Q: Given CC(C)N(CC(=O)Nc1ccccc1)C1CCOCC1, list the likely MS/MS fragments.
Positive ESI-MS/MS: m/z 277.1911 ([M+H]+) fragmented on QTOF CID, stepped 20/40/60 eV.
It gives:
intense (> 30 %): 106.0656 [C7H8N+] / 156.1386 [C9H18NO+] / 205.1337 [C12H17N2O+] / 277.1913 [C16H25N2O2+]
moderate (5–30 %): 94.0655 [C6H8N+] / 114.0917 [C6H12NO+] / 163.0870 [C9H11N2O+] / 193.1338 [C11H17N2O+]
